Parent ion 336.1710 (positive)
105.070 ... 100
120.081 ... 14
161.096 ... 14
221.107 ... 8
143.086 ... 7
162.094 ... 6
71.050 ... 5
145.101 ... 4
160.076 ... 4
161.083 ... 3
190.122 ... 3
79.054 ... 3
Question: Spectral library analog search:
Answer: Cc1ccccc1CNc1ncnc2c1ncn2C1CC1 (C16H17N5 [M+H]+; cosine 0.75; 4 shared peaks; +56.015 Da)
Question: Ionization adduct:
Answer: [M+H]+
Question: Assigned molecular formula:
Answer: C20H21N3O2
Question: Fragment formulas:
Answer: 221.107 C15H13N2+; 190.122 C12H16NO+; 162.094 C10H12NO+; 161.083 C10H11NO+; 160.076 C10H10NO+; 120.081 C8H10N+; 105.070 C8H9+; 71.050 C4H7O+
Question: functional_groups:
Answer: amide, benzene ring, imidazole
Question: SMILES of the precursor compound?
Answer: O=C(NCc1cccc(Cn2cnc3ccccc32)c1)C1CCCO1
Question: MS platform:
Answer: Bruker timsTOF Pro 2
Question: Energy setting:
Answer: 40 eV
Question: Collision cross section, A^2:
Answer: 180.5
